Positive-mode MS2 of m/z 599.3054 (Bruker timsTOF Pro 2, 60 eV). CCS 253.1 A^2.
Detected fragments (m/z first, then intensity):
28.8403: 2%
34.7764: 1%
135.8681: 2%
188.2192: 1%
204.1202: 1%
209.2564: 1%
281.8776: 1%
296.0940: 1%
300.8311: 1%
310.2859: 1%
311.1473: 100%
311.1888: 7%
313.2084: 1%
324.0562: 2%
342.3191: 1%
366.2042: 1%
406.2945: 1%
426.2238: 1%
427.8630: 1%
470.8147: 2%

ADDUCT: [2M+Na]+
FORMULA: C15H20N4O2
PRECURSOR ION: C30H40N8NaO4+
